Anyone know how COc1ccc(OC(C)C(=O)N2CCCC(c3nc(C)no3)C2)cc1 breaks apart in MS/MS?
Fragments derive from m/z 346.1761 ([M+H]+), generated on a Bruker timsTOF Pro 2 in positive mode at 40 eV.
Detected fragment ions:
81.057; 32 (C5H7N+)
82.065; 35 (C5H8N+)
91.054; 80 (C7H7+)
110.097; 32 (C7H12N+)
119.050; 78 (C8H7O+)
123.081; 32 (C8H11O+)
124.059; 38
139.087; 52 (C7H11N2O+)
151.076; 100 (C9H11O2+)
166.099; 51 (C8H12N3O+)
168.114; 51 (C8H14N3O+)
